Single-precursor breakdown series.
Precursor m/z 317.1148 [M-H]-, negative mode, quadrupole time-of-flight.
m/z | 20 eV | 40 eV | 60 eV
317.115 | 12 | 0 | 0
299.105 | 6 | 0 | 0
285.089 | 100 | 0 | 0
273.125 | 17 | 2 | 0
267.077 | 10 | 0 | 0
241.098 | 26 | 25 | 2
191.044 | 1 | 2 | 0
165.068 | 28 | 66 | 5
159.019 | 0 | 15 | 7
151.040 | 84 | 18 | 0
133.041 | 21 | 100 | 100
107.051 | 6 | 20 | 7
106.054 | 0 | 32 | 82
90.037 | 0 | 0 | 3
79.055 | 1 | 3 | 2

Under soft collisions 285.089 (C15H13N2O4-) leads; under hard collisions 133.041 (C7H5N2O-) leads.
{"fragments": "285.089 C15H13N2O4-; 273.125 C15H17N2O3-; 241.098 C14H13N2O2-; 165.068 C8H9N2O2-; 159.019 C8H3N2O2-; 151.040 C8H7O3-; 133.041 C7H5N2O-; 107.051 C7H7O-", "formula": "C16H18N2O5", "smiles": "COC(=O)Nc1cccc(NC(=O)C2CC=CCC2C(=O)O)c1"}
